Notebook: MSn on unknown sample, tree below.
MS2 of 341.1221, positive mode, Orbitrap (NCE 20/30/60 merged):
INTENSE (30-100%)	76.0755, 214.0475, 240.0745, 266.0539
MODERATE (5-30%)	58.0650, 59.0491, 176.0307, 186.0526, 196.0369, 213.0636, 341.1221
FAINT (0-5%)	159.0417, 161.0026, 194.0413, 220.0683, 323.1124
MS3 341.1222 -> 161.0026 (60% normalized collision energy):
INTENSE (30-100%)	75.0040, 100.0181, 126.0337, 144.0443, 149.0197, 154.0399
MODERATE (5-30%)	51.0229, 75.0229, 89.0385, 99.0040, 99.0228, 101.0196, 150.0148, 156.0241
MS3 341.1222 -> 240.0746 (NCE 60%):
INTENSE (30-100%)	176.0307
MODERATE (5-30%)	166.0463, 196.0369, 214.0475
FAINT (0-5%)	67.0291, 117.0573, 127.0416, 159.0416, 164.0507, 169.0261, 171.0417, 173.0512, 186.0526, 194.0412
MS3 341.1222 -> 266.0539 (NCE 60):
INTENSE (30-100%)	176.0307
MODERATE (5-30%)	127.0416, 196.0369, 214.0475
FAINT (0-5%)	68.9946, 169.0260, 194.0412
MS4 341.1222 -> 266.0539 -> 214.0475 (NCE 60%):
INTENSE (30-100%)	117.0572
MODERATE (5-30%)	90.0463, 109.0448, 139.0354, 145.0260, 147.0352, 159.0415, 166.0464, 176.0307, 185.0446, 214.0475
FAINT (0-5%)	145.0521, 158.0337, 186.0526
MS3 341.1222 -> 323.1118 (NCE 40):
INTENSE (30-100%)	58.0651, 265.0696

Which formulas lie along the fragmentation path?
C15H16F3N4O2+ -(C4H7NO2)-> C11H9F3N3+
C15H16F3N4O2+ -(C3H9NO)-> C12H7F3N3O+ -(C2N2)-> C10H7F3NO+
C15H16F3N4O2+ -(H2O)-> C15H14F3N4O+
- Which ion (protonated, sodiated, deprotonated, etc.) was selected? [M+H]+
- Suggest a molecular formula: C15H15F3N4O2
- Canonical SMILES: CC(CO)NC(=O)Nc1cnc(-c2cccc(C(F)(F)F)c2)cn1
